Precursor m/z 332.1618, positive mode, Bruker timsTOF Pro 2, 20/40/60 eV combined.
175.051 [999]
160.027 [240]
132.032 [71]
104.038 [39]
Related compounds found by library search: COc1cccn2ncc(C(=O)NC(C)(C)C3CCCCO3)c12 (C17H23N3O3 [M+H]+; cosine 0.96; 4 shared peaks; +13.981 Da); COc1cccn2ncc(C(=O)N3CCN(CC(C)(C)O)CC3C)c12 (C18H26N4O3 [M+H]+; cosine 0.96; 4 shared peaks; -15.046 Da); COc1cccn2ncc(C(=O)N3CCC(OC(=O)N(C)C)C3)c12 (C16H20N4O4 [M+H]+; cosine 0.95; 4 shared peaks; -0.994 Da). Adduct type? [M+H]+. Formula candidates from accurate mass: C9H26ClN7O2S (-3.6 ppm), C17H21N3O4 (+4.0 ppm), C17H22ClN5 (-5.6 ppm), C9H25N5O6S (+5.9 ppm), C22H21NO2 (-8.2 ppm); 43 CHNOPSFCl formulas within 10 ppm. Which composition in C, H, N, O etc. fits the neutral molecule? C17H21N3O4. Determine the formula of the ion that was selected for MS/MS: C17H22N3O4+. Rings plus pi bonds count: 9. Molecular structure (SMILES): n12cccc(OC)c1c(C(=O)N1CCCC(C(=O)OCC)C1)cn2.
